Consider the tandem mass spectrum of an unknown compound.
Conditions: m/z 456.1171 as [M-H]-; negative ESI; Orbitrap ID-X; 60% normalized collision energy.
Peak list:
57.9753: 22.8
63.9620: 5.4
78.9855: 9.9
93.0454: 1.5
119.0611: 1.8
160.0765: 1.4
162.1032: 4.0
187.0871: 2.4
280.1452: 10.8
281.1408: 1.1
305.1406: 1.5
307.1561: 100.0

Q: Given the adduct [M-H]-, what is the neutral mass? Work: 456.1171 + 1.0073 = 457.1244 Da.
Formula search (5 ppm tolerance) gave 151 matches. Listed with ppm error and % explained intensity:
C12H25FN9O3PS2 +0.1 ppm, 100%
C15H22F3N5O6S +0.2 ppm, 100%
C21H23N5O3S2 +0.3 ppm, 100%
Rather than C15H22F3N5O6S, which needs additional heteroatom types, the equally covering C21H23N5O3S2 is selected (+0.3 ppm, RDBE 13).
Fragment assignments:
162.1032 C9H12N3-, loss of C12H10N2O3S2
78.9855 CH3O2S-, loss of C20H19N5OS
63.9620 O2S-, loss of C21H22N5OS
57.9753 CNS-, loss of C20H22N4O3S
Structural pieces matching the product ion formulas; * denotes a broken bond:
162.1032 *N1CCN(c2ccccn2)CC1
ID: O=C(c1ccc(NC2=NC3CS(=O)(=O)CC3S2)cc1)N1CCN(c2ccccn2)CC1  FORMULA: C21H23N5O3S2
